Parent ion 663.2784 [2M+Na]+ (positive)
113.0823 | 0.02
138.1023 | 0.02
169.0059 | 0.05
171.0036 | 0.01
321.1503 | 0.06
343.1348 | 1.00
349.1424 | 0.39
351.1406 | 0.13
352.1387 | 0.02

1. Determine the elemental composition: C16H18F2N4O
2. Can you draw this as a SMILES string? Cn1cnnc1CNC(=O)C1(c2ccc(F)cc2F)CCCC1
3. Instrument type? Bruker timsTOF Pro 2
4. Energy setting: 20/40/60 eV combined
5. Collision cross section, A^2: 249.2
